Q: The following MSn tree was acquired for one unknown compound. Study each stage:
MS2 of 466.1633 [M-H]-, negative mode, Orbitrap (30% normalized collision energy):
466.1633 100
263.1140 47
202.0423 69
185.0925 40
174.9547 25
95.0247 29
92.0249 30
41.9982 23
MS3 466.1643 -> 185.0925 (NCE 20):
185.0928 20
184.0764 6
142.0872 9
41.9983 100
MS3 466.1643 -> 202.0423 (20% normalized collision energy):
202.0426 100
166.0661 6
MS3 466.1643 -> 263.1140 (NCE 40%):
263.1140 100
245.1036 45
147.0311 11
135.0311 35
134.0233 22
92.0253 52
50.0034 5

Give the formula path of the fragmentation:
C24H25ClN5O3- -(C16H12ClN3)-> C8H13N2O3-
C24H25ClN5O3- -(C12H16N4O3)-> C12H9ClN-
C24H25ClN5O3- -(C12H10ClN)-> C12H15N4O3-
Q: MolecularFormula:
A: C24H26ClN5O3
Q: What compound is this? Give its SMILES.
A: C(CCCCNC(=O)c1cnc(N(c2ccccc2)c2ccccc2Cl)nc1)CC(=O)NO
Q: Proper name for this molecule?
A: Citarinostat
